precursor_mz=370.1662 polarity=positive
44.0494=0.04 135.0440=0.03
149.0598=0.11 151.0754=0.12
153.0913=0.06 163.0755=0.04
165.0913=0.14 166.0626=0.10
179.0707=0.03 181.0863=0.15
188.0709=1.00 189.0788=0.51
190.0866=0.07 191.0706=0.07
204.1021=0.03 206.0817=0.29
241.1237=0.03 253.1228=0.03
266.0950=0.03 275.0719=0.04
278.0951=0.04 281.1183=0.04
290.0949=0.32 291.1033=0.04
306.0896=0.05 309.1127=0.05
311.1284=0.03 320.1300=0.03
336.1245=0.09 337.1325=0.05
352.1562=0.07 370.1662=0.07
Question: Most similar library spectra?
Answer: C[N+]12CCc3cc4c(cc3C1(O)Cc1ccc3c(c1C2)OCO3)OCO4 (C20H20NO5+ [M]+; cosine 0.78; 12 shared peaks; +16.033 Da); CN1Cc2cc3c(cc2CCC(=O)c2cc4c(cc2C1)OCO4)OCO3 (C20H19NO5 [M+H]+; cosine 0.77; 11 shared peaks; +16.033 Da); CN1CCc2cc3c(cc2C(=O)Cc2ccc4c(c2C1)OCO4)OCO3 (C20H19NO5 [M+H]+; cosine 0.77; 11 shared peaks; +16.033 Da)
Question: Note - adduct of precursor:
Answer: [M+H]+
Question: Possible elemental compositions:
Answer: C14H20F5N5O (+0.3 ppm), C14H29ClN3O4P (+1.4 ppm), C19H28FNOS2 (-1.9 ppm), C21H23NO5 (+3.5 ppm), C11H22ClF2N9O (-4.0 ppm); 30 CHNOPSFCl formulas within 5 ppm
Question: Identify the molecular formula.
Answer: C21H23NO5
Question: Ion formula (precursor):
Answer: C21H24NO5+
Question: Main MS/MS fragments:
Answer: 352.1562 C21H22NO4+; 337.1325 C20H19NO4+; 336.1245 C20H18NO4+; 320.1300 C20H18NO3+; 309.1127 C19H17O4+; 306.0896 C19H14O4+; 291.1033 C19H15O3+; 290.0949 C19H14O3+
Question: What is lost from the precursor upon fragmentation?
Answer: H2O (water) to 352.1562
Question: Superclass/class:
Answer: Protopine alkaloids
Question: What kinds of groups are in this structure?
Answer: ketone, methoxy, tertiary amine, benzene ring
Question: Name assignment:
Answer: Allocryptopine
Question: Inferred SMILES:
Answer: COc1ccc2c(c1OC)CN(C)CCc1cc3c(cc1C(=O)C2)OCO3
Question: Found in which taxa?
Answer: Glaucium corniculatum, Eschscholzia californica, Corydalis yanhusuo, Chelidonium majus, among others
Question: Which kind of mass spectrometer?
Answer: Orbitrap ID-X
Question: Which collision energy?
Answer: NCE 45%
